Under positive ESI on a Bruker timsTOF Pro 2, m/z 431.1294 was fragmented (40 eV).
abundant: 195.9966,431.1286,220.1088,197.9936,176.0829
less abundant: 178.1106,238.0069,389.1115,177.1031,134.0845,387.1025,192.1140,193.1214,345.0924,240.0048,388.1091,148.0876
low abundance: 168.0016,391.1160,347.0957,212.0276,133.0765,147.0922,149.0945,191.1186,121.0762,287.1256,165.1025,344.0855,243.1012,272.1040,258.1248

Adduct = [M+H]+
Candidate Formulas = C12H22ClF2N8O3P (+2.8 ppm), C21H20ClFN4O3 (+3.1 ppm), C14H27F4O6PS (+4.5 ppm), C12H27ClF3N4O3PS (+9.1 ppm), C24H19FN4OS (-9.9 ppm); 260 CHNOPSFCl formulas within 10 ppm
Formula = C21H20ClFN4O3
Groups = amide; benzene ring; pyridine; morpholine; aryl fluoride; aryl chloride
Smiles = Cc1onc(-c2c(F)cccc2Cl)c1C(=O)NCc1ccnc(N2CCOCC2)c1
